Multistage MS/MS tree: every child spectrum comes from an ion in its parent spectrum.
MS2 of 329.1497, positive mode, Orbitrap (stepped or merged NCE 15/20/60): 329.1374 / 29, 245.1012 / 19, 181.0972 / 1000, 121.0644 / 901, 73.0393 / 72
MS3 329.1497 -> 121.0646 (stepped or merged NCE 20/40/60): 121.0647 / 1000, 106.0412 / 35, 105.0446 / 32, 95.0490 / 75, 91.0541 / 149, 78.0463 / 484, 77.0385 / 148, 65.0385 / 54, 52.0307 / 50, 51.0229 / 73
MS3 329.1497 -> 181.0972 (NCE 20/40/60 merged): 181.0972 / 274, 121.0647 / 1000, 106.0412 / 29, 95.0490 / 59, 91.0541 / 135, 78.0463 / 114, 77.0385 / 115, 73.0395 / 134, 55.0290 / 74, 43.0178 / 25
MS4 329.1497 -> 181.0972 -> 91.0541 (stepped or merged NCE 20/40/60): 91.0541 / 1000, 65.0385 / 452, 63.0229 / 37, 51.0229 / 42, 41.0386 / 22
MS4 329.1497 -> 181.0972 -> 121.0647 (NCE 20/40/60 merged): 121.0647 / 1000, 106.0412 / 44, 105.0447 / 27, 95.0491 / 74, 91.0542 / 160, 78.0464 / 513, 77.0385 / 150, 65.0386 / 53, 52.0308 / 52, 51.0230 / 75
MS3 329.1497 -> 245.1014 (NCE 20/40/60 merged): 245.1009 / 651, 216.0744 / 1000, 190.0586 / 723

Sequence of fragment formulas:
C18H21N2O4+ -(C10H12N2O3)-> C8H9O+
C18H21N2O4+ -(C9H8O2)-> C9H13N2O2+ -(C2H6N2O2)-> C7H7+
C18H21N2O4+ -(C9H8O2)-> C9H13N2O2+ -(CH4N2O)-> C8H9O+
ADDUCT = [M+H]+
FORMULA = C18H20N2O4
SMILES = COc1ccc(CC(=O)NNC(=O)Cc2ccc(OC)cc2)cc1
